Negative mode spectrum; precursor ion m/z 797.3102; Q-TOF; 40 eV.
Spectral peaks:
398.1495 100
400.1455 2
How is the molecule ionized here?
[2M-H]-
Neutral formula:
C19H22ClN7O
Elemental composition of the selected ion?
C38H43Cl2N14O2-
Interpreted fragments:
398.1495 C19H21ClN7O-
What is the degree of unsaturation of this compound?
12
